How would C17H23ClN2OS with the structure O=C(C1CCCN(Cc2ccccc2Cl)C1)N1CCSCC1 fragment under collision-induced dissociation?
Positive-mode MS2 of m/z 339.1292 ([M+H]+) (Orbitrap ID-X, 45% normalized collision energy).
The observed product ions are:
mz,intensity,formula
208.089,100,C12H15ClN+
125.015,82,C7H6Cl+
236.083,68,C13H15ClNO+
339.129,25,C17H24ClN2OS+
168.057,11,C9H11ClN+
110.060,3,C6H8NO+
81.033,3,C5H5O+
104.053,3,C4H10NS+
130.032,2,C5H8NOS+
